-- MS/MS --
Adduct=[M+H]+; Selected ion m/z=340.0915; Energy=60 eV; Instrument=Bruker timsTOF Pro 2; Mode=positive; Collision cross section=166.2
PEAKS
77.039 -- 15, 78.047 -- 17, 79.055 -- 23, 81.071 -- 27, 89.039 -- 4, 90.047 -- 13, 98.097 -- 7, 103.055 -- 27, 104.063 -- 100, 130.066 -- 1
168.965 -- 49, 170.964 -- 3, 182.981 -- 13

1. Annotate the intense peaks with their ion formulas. 168.965 C7H6Br+; 104.063 C8H8+; 103.055 C8H7+; 90.047 C7H6+; 81.071 C6H9+; 79.055 C6H7+; 78.047 C6H6+; 77.039 C6H5+
2. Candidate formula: C16H22BrNO2
3. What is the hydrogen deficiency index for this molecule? 6
4. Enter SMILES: COCC1(CNC(=O)CCc2ccccc2Br)CCC1
